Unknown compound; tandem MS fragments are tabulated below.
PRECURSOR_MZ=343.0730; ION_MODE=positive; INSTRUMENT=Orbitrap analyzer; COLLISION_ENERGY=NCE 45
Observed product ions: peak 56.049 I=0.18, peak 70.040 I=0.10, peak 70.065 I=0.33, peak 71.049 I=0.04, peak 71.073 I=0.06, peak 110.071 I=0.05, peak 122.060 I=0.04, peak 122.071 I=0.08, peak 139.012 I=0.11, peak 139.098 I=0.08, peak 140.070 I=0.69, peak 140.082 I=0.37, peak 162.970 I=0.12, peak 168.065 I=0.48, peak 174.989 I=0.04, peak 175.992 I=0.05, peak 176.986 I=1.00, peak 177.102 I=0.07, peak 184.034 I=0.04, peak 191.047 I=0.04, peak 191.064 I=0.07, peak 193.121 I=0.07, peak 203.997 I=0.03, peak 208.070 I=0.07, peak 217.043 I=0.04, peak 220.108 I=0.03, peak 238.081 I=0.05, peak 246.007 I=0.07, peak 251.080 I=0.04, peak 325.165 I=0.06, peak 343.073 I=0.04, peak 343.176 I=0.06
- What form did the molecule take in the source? [M+Na]+
- Molecular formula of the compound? C15H16N2O4S
- Which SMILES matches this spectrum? Cc1ccc(N2CCCS2(=O)=O)cc1NC(=O)c1ccco1
